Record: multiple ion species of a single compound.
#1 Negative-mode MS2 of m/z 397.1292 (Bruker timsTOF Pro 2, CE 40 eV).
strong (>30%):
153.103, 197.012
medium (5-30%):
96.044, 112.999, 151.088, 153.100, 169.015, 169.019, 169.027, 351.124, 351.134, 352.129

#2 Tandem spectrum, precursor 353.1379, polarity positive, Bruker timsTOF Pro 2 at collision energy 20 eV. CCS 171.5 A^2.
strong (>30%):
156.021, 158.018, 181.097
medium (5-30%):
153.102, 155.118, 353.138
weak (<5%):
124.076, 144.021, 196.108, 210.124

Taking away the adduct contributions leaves 352.1310 from 397.1292 as [M+HCOO]-, 352.1306 from 353.1379 as [M+H]+.
{"formula": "C16H21ClN4O3", "fragments": "from the [M+HCOO]- precursor, 197.012 C8H6ClN2O2-; 169.019 C7H6ClN2O-; 153.103 C8H13N2O-; 151.088 C8H11N2O-; 96.044 C5H6NO-", "smiles": "COc1ncc(CNC(=O)N2CCCC3C(=O)N(C)CC32)cc1Cl"}
